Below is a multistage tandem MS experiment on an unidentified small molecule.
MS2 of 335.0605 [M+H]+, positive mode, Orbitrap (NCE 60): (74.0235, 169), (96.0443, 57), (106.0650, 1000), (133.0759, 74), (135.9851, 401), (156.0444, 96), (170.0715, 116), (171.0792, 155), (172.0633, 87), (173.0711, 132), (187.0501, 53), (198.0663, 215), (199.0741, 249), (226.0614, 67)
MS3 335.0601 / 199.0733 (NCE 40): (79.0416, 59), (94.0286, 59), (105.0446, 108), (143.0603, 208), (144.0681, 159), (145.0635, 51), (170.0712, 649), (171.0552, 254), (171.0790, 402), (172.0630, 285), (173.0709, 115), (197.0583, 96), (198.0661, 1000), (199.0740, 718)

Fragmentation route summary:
C17H11N4O2S+, minus C6H2NOS gives C11H9N3O+
Question: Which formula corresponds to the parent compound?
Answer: C17H10N4O2S
Question: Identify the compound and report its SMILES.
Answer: N#Cc1ccsc1C(=O)Nc1ccc2nc(-c3ccco3)[nH]c2c1
